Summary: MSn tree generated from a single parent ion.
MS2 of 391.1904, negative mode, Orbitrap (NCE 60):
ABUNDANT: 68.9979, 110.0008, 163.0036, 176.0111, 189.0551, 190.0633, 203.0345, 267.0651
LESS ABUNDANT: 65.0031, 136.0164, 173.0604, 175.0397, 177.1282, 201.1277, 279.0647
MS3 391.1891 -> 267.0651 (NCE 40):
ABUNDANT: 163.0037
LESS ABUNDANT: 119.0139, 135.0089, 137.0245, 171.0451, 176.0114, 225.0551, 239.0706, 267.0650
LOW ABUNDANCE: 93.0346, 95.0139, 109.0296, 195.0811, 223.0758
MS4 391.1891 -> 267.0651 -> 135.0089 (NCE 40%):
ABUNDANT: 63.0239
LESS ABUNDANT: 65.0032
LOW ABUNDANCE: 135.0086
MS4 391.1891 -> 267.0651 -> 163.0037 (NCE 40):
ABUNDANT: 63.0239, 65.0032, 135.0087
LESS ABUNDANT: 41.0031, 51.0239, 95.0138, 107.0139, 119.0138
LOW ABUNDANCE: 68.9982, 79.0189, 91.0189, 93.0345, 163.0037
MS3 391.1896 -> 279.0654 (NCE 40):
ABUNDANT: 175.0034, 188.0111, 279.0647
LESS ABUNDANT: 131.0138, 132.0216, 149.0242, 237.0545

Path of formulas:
C25H27O4- -(C9H16)-> C16H11O4- -(C9H8O)-> C7H3O3-
C25H27O4- -(C9H16)-> C16H11O4- -(C8H8)-> C8H3O4-
{"adduct": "[M-H]-", "formula": "C25H28O4", "np_class": "Shikimates and Phenylpropanoids / Flavonoids", "name": "8-[(2E)-3,7-dimethylocta-2,6-dienyl]-5,7-dihydroxy-2-phenyl-2,3-dihydrochromen-4-one", "smiles": "CC(C)=CCCC(C)=CCc1c(O)cc(O)c2c1OC(c1ccccc1)CC2=O"}
